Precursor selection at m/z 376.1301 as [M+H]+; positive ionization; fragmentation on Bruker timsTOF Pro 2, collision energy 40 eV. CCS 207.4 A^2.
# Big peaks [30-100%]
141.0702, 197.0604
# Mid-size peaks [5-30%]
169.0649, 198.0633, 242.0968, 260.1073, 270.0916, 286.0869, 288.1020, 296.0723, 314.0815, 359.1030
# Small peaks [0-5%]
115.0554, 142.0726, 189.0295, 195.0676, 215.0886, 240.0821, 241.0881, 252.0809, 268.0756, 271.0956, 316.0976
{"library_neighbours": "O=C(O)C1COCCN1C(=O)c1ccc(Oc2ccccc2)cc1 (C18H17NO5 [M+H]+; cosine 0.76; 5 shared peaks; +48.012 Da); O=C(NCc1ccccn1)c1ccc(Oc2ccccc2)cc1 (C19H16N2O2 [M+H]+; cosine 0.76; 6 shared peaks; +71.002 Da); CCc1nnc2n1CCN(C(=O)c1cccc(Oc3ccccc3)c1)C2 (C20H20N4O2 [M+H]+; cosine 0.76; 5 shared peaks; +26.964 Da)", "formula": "C21H17N3O4", "smiles": "NC(=O)c1cc(NC(=O)c2cccc(Oc3ccccc3)c2)cc(C(N)=O)c1", "name": "5-(3-phenoxybenzamido)benzene-1,3-dicarboxamide"}
